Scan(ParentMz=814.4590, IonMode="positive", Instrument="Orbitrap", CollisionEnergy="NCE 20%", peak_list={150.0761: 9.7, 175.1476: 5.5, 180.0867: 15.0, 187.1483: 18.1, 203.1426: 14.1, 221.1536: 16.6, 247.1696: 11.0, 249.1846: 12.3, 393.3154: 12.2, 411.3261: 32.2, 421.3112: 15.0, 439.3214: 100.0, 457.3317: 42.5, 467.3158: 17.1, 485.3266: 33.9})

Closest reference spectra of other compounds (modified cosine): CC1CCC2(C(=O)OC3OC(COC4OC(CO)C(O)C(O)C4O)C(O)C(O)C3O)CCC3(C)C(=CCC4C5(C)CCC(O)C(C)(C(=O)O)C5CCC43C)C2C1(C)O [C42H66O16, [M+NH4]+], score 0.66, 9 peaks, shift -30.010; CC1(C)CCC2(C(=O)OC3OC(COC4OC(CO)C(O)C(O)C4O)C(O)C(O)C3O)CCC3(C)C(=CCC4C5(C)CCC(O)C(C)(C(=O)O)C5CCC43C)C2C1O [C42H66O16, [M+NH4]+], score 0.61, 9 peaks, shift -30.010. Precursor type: [M+NH4]+. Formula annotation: C41H64O15. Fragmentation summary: 485.3266 C30H45O5+; 457.3317 C29H45O4+; 439.3214 C29H43O3+; 411.3261 C28H43O2+; 187.1483 C14H19+. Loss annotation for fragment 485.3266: C11H23NO10. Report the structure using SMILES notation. CC1(C)CCC2(C(=O)OC3OC(CO)C(O)C(O)C3O)C(O)CC3(C)C(=CCC4C5(C)CCC(OC6OCC(O)C(O)C6O)C(C)(C(=O)O)C5CCC43C)C2C1. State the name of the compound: Dianchinenoside B.
